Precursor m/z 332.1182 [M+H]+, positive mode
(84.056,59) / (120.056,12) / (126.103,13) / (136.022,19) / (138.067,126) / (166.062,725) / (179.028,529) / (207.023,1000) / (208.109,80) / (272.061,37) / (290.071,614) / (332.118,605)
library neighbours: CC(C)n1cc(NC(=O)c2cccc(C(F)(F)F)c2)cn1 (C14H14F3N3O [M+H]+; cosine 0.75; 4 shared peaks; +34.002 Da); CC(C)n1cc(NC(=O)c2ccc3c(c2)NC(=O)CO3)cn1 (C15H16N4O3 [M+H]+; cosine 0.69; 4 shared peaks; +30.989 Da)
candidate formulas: C9H16F3N5O5 (+1.7 ppm), C15H17N5O2S (+1.9 ppm), C14H19ClF5N (-5.1 ppm), C12H21N5O2S2 (-8.3 ppm), C13H27Cl2NO2S (-9.2 ppm); 59 CHNOPSFCl formulas within 10 ppm
formula: C15H17N5O2S
groups: amide, thiophene, pyrazole
smiles: c1(CCC(=O)Nc2ccnn2C(C)C)nc(-c2ccsc2)no1
instrument: Bruker timsTOF Pro 2
collision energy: 20 eV
ccs: 172.4
